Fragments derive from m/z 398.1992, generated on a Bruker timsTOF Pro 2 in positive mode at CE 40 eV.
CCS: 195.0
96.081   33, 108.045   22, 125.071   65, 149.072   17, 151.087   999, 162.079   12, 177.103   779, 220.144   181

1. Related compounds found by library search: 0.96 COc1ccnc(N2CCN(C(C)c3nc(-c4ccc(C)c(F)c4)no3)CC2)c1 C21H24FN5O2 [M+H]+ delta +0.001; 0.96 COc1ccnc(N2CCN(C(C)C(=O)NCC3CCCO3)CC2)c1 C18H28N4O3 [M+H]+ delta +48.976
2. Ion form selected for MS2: [M+H]+
3. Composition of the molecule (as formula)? C21H24FN5O2
4. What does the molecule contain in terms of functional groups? methoxy, tertiary amine, benzene ring, pyridine, piperazine, aryl fluoride
5. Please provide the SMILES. COc1ccnc(N2CCN(C(C)c3nc(-c4ccc(F)c(C)c4)no3)CC2)c1
